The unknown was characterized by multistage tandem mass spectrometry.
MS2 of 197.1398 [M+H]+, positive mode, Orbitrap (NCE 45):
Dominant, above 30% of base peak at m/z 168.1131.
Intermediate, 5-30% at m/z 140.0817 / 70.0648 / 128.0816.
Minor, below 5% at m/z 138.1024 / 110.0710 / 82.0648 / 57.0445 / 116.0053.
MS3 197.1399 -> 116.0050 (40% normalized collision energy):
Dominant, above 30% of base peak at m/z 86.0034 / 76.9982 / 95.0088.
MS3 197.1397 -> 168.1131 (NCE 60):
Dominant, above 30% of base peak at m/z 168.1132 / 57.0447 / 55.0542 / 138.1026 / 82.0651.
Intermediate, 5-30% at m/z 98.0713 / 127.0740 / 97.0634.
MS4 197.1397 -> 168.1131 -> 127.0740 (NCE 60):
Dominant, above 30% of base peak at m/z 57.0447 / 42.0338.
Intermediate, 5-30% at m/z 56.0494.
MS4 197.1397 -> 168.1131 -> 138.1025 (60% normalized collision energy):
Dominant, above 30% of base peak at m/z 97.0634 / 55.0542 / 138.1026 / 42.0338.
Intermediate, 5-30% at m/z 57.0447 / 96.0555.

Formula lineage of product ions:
C9H17N4O+ -(CH3N)-> C8H14N3O+ -(C3H5)-> C5H9N3O+
C9H17N4O+ -(CH3N)-> C8H14N3O+ -(CH2O)-> C7H12N3+
1. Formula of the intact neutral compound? C9H16N4O
2. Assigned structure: Cn1c(CO)nnc1C1CCCNC1
